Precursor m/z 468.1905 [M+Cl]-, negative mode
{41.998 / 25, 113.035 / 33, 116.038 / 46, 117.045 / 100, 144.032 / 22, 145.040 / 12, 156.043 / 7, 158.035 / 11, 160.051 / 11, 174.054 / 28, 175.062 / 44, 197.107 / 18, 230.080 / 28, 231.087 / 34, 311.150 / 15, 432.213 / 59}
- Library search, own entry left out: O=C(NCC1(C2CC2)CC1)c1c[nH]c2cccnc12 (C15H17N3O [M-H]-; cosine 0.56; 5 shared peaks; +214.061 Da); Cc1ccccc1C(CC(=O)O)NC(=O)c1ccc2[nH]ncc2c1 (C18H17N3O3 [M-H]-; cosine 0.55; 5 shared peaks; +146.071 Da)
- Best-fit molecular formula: C23H27N7O2
- Assign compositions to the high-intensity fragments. 432.213 C23H26N7O2-; 175.062 C8H7N4O-; 117.045 C7H5N2-; 116.038 C7H4N2-; 113.035 C4H5N2O2-
- IHD? 14
- Structure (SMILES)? CCC(=O)NNC(=O)c1ccc(-n2nnnc2C2(Nc3ccccc3)CCCCC2)cc1
- Instrument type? Orbitrap ID-X, MSn scans merged into one pseudo-MS2
- Collision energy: NCE 15/20/40/60 merged
